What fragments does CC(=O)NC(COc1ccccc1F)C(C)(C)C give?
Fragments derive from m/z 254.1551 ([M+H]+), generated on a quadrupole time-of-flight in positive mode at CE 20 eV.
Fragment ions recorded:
strong (>30%): 212.145 [C12H19FNO+]
medium (5-30%): 254.156 [C14H21FNO2+] 142.123 [C8H16NO+] 100.113 [C6H14N+] 83.087 [C6H11+] 139.056 [C8H8FO+]
weak (<5%): 195.119 [C12H16FO+] 125.041 [C7H6FO+]
Ion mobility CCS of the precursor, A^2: 159.3
